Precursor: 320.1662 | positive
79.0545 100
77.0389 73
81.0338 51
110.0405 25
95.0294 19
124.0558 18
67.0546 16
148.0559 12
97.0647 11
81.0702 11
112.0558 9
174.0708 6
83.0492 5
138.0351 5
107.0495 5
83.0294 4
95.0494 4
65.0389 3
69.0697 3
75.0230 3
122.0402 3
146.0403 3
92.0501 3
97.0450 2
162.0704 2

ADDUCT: [M+H]+
CANDIDATE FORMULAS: C18H22FNO3 (+1.7 ppm), C13H23ClFN5O (+4.4 ppm), C11H25N7S2 (-7.4 ppm); 27 CHNOPSFCl formulas within 10 ppm
FORMULA: C18H22FNO3
DIAGNOSTIC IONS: 77.0389 = phenyl
SMILES: O1C2CCC1C(C(=O)N(c1cccc(F)c1)C1CCOCC1)C2
INSTRUMENT: Bruker timsTOF Pro 2
COLLISION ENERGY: 60 eV
CCS: 173.2
